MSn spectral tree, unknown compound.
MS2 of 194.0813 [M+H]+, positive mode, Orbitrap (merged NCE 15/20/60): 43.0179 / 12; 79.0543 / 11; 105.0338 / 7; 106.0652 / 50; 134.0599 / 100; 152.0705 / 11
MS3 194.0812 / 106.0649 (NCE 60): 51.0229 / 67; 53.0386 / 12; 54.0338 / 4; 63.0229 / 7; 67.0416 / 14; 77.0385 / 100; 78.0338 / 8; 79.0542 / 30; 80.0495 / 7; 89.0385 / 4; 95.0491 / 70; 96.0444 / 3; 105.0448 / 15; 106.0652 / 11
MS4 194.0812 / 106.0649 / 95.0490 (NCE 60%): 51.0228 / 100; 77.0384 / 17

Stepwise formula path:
C10H12NO3+, minus C3H4O3 gives C7H8N+
{"formula": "C10H11NO3", "smiles": "c1(CC(=O)O)ccccc1NC(C)=O", "name": "2-(2-acetamidophenyl)acetic acid"}
